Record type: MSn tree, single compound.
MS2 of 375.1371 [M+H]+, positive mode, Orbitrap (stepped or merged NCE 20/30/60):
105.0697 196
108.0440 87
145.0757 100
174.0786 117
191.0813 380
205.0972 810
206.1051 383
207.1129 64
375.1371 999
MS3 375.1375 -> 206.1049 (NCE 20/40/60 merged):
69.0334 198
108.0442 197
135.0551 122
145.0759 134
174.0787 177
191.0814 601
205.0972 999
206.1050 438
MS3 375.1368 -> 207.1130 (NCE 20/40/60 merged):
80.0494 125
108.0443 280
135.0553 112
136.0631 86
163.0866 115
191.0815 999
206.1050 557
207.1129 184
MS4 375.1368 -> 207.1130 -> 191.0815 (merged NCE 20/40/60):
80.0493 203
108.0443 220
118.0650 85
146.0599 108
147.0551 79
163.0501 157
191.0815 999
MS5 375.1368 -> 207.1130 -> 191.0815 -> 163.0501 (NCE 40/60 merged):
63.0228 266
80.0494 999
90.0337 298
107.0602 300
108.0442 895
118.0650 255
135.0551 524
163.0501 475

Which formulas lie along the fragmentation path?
C19H23N2O4S+ -(C8H9O2S)-> C11H14N2O2+
C19H23N2O4S+ -(C8H8O2S)-> C11H15N2O2+ -(CH4)-> C10H11N2O2+ -(C2H4)-> C8H7N2O2+
formula: C19H22N2O4S
smiles: COc1ccc(NS(=O)(=O)CCc2ccccc2)cc1N1CCCC1=O
